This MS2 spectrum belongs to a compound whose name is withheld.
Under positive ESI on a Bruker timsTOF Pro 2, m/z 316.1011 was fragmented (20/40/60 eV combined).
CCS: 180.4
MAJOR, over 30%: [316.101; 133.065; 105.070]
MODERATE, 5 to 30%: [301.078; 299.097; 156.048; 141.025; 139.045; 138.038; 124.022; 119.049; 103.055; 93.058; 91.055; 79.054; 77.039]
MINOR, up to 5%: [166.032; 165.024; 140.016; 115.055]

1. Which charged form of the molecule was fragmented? [M+H]+
2. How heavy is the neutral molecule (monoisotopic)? 315.0929
3. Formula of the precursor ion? C17H18NO3S+
4. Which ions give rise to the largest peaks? 156.048 C7H10NOS+; 133.065 C9H9O+; 105.070 C8H9+
5. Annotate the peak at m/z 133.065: C9H9O+
6. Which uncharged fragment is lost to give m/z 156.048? C10H8O2
7. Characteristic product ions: 77.039 = phenyl
8. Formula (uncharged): C17H17NO3S
9. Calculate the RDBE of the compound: 10
10. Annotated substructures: amide; benzene ring
11. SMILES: CS(=O)c1ccc(NC(=O)C2CCOc3ccccc32)cc1
12. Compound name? N-(4-methanesulfinylphenyl)-3,4-dihydro-2H-1-benzopyran-4-carboxamide
